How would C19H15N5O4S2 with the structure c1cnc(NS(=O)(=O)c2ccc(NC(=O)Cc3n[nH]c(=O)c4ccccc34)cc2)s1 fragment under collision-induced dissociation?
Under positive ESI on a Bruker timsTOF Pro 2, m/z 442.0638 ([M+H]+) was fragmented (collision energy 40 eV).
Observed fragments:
pic 282.001 / 139
pic 278.093 / 891
pic 256.022 / 195
pic 187.051 / 453
pic 159.056 / 1000
pic 156.012 / 770
pic 108.045 / 281
pic 92.050 / 225
Collision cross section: 186.8
